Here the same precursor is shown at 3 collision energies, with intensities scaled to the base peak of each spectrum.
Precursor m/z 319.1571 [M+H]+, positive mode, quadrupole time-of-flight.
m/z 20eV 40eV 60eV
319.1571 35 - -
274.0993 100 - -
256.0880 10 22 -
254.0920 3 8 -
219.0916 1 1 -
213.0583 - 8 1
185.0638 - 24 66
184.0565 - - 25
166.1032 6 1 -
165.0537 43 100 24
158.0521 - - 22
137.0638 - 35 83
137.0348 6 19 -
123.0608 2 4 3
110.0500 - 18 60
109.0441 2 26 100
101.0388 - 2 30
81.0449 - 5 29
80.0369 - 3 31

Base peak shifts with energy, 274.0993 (C14H13FN3O2+) first, then 109.0441 (C7H6F+) at the top of the ramp.
Question: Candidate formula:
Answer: C16H19FN4O2
Question: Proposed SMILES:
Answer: C(=O)(NCc1ccc(CN(C)C)c(F)c1)c1ccc(OC)nn1
Question: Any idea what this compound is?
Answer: N-({4-[(dimethylamino)methyl]-3-fluorophenyl}methyl)-6-methoxypyridazine-3-carboxamide
